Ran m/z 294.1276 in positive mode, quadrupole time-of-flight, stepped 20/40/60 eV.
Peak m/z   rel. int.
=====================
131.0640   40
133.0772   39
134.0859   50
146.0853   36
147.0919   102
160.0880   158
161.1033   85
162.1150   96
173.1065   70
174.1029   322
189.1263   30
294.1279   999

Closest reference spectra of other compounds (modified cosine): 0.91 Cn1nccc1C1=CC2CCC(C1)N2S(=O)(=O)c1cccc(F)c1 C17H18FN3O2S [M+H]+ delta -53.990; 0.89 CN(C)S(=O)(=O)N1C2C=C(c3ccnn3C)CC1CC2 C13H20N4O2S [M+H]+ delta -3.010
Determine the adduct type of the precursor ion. [M+H]+
Candidate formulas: C14H19N3O2S (+1.8 ppm), C11H20FN3O3S (-2.1 ppm), C11H18ClF2N5 (-5.3 ppm), C6H18ClF2N7O2 (+8.4 ppm); 28 CHNOPSFCl formulas within 10 ppm
Write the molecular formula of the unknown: C14H19N3O2S
Enter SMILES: O=S(=O)(C1CC1)N1C2C=C(c3ccnn3C)CC1CC2
